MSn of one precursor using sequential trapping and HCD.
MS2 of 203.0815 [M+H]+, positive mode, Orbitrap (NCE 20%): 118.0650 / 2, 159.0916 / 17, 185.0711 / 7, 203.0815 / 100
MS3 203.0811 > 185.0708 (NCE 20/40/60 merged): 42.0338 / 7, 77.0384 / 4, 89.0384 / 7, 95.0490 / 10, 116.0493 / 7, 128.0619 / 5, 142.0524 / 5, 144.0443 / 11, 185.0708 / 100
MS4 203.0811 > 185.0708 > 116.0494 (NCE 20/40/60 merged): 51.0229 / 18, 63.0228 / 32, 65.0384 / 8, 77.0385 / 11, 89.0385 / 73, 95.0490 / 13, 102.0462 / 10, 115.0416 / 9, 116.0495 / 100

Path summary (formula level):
C11H11N2O2+ -(H2O)-> C11H9N2O+
FORMULA	C11H10N2O2
SMILES	Cc1nn(-c2ccccc2)cc1C(=O)O
